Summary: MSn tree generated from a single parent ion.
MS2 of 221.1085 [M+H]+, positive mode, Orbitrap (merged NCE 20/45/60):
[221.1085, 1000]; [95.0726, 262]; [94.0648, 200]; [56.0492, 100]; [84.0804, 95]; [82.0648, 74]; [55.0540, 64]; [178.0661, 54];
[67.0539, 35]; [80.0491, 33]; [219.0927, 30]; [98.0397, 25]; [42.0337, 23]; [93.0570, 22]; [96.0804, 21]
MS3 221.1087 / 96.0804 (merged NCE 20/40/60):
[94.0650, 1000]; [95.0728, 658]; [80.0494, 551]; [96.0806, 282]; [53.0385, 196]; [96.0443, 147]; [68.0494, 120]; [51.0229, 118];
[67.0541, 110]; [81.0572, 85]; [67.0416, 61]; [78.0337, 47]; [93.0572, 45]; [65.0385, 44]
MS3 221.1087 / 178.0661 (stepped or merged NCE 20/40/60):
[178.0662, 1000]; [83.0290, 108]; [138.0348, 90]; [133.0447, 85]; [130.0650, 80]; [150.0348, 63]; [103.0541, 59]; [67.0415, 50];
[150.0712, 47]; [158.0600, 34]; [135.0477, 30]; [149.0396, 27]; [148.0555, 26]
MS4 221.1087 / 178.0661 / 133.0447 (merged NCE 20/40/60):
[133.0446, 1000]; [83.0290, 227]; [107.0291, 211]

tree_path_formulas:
C12H14FN2O+, minus C2H5N gives C10H9FNO+, minus CH3NO gives C9H6F+
1. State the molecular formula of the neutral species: C12H13FN2O
2. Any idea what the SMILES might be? C1CC(c2noc3cc(F)ccc23)CCN1
